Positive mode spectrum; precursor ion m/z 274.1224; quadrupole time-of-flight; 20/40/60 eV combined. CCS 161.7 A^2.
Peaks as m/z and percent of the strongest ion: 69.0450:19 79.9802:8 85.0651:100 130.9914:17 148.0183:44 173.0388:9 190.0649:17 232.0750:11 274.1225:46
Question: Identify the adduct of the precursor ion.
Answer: [M+H]+
Question: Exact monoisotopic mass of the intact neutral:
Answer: 273.1147
Question: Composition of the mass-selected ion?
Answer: C11H20N3O3S+
Question: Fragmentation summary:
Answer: 232.0750 C8H14N3O3S+; 190.0649 C6H12N3O2S+; 173.0388 C6H9N2O2S+; 130.9914 C3H3N2O2S+; 85.0651 C5H9O+; 79.9802 H2NO2S+; 69.0450 C3H5N2+
Question: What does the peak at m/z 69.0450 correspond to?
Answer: C3H5N2+
Question: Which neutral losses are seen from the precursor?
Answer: C3H6 (propene) to 232.0750
Question: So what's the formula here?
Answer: C11H19N3O3S
Question: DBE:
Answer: 4
Question: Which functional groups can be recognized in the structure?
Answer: sulfonamide, pyrazole
Question: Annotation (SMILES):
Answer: CC(C)n1cc(S(=O)(=O)NC2(C)CCOC2)cn1
